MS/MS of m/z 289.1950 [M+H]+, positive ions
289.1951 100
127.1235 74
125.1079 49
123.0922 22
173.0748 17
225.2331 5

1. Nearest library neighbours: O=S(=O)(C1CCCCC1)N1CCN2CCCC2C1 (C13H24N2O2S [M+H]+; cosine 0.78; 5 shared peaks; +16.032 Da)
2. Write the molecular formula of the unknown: C14H28N2O2S
3. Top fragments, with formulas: 127.1235 C7H15N2+; 125.1079 C7H13N2+; 123.0922 C7H11N2+
4. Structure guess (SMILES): CCCC(CCC)S(=O)(=O)N1CCN2CCCC2C1
5. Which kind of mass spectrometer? Bruker timsTOF Pro 2
6. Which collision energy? 20 eV
7. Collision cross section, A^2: 169.8
